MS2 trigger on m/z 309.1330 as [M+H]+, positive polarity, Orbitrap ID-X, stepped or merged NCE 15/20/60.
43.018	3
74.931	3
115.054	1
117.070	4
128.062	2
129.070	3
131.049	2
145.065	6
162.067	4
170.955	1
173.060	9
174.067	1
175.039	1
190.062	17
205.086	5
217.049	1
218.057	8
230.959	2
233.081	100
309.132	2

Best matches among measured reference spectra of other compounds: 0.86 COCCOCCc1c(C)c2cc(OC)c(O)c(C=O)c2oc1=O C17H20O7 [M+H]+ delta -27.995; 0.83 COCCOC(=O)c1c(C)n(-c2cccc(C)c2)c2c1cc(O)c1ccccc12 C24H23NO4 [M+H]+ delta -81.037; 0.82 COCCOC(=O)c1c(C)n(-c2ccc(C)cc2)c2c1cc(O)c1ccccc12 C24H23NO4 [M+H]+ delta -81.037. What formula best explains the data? C16H20O6. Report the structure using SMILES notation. COCCOCCc1c(C)c2cc(OC)c(O)cc2oc1=O.
